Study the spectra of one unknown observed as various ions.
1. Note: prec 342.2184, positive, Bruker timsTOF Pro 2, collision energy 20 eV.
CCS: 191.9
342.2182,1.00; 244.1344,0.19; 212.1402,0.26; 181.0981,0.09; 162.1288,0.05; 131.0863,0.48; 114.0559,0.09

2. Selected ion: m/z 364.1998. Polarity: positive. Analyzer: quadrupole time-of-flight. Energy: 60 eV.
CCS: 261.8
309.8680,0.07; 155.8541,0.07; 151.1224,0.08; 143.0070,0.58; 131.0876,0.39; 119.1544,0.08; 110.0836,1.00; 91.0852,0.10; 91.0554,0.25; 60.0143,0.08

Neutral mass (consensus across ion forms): 341.2111 from 342.2184 as [M+H]+, 341.2106 from 364.1998 as [M+Na]+
{"formula": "C20H27N3O2", "fragments": "from the [M+H]+ precursor, 212.1402 C10H18N3O2+, 181.0981 C9H13N2O2+, 162.1288 C11H16N+, 131.0863 C10H11+", "smiles": "CN(C(=O)CCc1nc(C(C)(C)C)no1)C1CCc2ccccc2C1"}
